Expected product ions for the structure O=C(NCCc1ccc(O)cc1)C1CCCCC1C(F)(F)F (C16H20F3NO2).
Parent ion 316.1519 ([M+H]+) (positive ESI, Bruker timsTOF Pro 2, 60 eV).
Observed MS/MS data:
m/e,Abundance
77.0391,1.00
91.0546,0.81
93.0702,0.36
103.0545,0.89
109.0452,0.28
111.0609,0.26
121.0654,0.85
131.0675,0.09
Ion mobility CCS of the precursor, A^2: 165.6
